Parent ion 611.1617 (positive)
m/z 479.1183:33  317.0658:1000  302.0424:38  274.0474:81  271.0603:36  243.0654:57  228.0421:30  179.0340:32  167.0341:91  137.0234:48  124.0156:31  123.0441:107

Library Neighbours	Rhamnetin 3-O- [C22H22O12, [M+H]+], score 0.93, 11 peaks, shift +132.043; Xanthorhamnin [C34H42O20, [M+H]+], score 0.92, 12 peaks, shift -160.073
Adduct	[M+H]+
Formula	C27H30O16
Groups	phenol, alcohol, methoxy, glycoside, benzene ring
Smiles	COc1cc(O)c2c(=O)c(OC3OC(CO)C(O)C(O)C3OC3OCC(O)C(O)C3O)c(-c3ccc(O)c(O)c3)oc2c1
Instrument	Orbitrap ID-X, MSn scans merged into one pseudo-MS2
Collision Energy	merged NCE 15/20/40/60
